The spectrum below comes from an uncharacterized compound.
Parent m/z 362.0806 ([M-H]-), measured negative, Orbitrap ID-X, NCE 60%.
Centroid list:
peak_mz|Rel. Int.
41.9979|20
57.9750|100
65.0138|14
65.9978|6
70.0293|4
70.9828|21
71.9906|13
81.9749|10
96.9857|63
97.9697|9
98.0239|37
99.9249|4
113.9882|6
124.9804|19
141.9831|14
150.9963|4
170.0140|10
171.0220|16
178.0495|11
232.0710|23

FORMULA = C16H17N3O5S
NAME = ethyl 2-({[1-(furan-2-ylmethyl)-5-oxopyrrolidin-3-yl]carbonyl}amino)-1,3-thiazole-4-carboxylate
SMILES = CCOC(=O)c1csc(NC(=O)C2CC(=O)N(Cc3ccco3)C2)n1
